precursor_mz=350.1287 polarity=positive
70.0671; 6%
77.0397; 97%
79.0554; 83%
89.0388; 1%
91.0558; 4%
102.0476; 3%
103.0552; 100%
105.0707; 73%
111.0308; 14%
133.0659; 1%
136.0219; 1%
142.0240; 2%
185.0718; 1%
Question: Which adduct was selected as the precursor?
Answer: [M+H]+
Question: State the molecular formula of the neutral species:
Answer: C15H19N5O3S
Question: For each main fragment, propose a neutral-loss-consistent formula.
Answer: 103.0552 C8H7+; 79.0554 C6H7+; 77.0397 C6H5+
Question: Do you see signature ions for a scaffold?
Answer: 91.0558 = benzyl/tropylium; 77.0397 = phenyl; 70.0671 = pyrrolinium (proline/pyrrolidine immonium)
Question: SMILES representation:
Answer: CCc1cccc(S(=O)(=O)Nc2[nH]nnc2C(=O)N2CCCC2)c1
Question: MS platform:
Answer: Bruker timsTOF Pro 2
Question: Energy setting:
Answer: 60 eV
Question: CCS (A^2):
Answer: 181.5
